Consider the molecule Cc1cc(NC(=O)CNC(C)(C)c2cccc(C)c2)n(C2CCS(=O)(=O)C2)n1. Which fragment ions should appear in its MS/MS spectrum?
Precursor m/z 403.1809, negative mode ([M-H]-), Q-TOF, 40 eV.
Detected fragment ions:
(151.0627 999) "C6H7N4O-"|(96.0566 533) "C4H6N3-"|(285.1714 346) "C16H21N4O-"
CCS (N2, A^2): 208.3
